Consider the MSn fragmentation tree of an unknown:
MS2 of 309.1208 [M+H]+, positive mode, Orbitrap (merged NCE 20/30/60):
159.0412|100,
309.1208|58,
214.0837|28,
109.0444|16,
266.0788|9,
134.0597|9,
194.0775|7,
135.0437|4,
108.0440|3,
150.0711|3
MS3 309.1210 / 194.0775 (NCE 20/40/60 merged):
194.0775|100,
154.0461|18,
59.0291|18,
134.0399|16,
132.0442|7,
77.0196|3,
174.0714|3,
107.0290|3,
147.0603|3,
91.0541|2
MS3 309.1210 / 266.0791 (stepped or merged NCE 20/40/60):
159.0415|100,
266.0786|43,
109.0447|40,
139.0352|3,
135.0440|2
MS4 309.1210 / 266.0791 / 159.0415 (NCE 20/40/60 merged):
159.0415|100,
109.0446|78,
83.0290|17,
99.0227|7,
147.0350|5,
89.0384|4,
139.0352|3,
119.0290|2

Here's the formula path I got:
C16H16F3N2O+, minus C5H6FNO gives C11H10F2N+
C16H16F3N2O+, minus C2H5N gives C14H11F3NO+, minus C6H5NO gives C8H6F3+
FORMULA: C16H15F3N2O
SMILES: FC(F)(F)c1ccccc1CN1CC(Oc2ccncc2)C1
